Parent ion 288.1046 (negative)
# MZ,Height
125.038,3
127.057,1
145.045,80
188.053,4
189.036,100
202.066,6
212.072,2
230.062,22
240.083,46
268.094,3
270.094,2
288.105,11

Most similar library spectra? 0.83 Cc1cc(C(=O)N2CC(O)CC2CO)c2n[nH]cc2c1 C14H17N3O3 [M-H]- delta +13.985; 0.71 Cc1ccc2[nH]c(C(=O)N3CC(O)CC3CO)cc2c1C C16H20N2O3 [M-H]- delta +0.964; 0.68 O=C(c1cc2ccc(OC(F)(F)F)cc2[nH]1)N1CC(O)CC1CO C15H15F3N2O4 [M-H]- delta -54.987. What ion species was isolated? [M-H]-. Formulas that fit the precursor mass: C9H16FN7OS (-0.8 ppm), C16H16FNO3 (+1.6 ppm), C9H21F2N3OS2 (+8.5 ppm); 30 CHNOPSFCl formulas within 10 ppm. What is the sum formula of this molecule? C16H16FNO3. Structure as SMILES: O=C(c1ccc(F)c2ccccc12)N1CC(O)CC1CO. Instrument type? Bruker timsTOF Pro 2. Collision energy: stepped 20/40/60 eV. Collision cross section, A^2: 166.4.
